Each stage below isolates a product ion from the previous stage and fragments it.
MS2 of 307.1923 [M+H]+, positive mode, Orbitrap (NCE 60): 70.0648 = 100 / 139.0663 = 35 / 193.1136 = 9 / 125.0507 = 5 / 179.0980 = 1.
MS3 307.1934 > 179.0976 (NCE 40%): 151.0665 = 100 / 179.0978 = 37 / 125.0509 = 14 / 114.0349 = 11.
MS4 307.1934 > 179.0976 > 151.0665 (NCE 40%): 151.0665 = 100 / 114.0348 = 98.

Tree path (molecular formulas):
C16H24FN4O+ -(C6H12N2O)-> C10H12FN2+ -(C2H4)-> C8H8FN2+
Elemental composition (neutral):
C16H23FN4O
Please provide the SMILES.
O=C(NCC1CCCN(c2ccc(F)cn2)C1)C1CCCN1
